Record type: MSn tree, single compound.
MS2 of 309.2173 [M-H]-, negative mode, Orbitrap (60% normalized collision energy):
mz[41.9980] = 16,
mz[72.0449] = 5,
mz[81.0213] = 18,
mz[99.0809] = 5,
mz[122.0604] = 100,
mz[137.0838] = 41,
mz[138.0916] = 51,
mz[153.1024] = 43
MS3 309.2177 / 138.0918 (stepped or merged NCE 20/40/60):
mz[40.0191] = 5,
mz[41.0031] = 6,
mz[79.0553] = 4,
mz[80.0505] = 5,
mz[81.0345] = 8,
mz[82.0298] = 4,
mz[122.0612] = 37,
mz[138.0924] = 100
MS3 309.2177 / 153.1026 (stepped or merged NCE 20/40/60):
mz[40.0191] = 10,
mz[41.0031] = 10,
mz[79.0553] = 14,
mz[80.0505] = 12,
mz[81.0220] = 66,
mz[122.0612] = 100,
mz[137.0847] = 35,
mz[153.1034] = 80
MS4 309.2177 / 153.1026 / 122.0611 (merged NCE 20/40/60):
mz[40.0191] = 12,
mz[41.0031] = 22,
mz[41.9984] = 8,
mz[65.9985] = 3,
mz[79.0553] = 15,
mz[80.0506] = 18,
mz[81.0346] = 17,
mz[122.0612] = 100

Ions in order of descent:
C17H29N2O3-, minus C9H17NO2 gives C8H12NO-
C17H29N2O3-, minus C9H16O2 gives C8H13N2O-, minus CH5N gives C7H8NO-
Question: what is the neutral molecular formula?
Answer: C17H30N2O3
Question: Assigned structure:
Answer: CCCCCC(O)CCC(=O)NNC1=CC(=O)CC(C)(C)C1
